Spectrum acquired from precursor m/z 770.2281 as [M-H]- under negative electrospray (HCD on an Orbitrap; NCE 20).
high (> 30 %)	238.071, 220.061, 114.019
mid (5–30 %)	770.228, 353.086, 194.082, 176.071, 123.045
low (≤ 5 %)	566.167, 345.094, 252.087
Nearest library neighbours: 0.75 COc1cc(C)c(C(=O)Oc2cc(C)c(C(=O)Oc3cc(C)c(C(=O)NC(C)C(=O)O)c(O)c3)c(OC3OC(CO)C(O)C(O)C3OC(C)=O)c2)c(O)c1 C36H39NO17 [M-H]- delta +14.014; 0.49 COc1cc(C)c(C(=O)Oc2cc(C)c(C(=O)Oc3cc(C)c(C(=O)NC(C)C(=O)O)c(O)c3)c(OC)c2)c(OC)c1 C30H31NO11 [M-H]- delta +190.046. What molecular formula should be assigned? C37H41NO17. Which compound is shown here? Amidepsine H. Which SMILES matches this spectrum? COc1cc(C)c(C(=O)Oc2cc(C)c(C(=O)Oc3cc(C)c(C(=O)NC(C)C(=O)O)c(O)c3)c(OC3OC(CO)C(O)C(O)C3OC(C)=O)c2)c(OC)c1.
